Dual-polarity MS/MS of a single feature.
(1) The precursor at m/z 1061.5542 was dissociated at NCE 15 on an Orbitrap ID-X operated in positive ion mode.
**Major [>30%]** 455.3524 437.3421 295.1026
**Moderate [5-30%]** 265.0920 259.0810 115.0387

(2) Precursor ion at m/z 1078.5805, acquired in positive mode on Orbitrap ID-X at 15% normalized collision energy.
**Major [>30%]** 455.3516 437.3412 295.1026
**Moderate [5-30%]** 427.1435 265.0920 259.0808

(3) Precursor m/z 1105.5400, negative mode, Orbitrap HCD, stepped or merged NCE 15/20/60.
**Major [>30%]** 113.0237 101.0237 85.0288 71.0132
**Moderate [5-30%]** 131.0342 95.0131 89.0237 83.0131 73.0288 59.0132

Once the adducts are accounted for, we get 1060.5469 from 1061.5542 as [M+H]+, 1060.5467 from 1078.5805 as [M+NH4]+, 1060.5418 from 1105.5400 as [M+HCOO]-.
Anyone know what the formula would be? C52H84O22. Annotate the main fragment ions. from the [M+NH4]+ precursor, 455.3516 C30H47O3+; 437.3412 C30H45O2+; 295.1026 C11H19O9+; 265.0920 C10H17O8+; 259.0808 C11H15O7+. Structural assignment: CC1(C=O)CCC23COC4(CCC5C6(C)CCC(OC7OCC(OC8OC(CO)C(O)C(O)C8OC8OCC(O)C(O)C8O)C(O)C7OC7OC(CO)C(O)C(O)C7O)C(C)(C)C6CCC5(C)C4(C)CC2O)C3C1. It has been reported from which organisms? Cyclamen coum, Ardisia crenata, Cyclamen repandum, among others.
